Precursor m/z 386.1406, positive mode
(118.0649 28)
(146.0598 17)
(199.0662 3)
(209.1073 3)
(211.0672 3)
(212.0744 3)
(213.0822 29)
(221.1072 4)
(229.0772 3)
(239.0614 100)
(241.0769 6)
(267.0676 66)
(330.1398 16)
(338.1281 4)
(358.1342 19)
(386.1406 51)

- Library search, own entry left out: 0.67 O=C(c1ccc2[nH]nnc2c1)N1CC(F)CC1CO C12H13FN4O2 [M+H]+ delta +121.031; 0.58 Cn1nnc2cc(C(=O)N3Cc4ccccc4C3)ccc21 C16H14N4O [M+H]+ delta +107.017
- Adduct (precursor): [M+H]+
- Monoisotopic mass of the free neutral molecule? 385.1339
- Formula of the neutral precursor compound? C22H16FN5O
- Identify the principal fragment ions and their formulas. 267.0676 C14H8FN4O+; 146.0598 C9H8NO+; 118.0649 C8H8N+
- What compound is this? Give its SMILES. O=C(c1nnn(-c2ccccc2F)c1-c1ccccn1)N1CCc2ccccc21
- Which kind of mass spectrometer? Orbitrap ID-X
- Which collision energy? 20% (normalized)
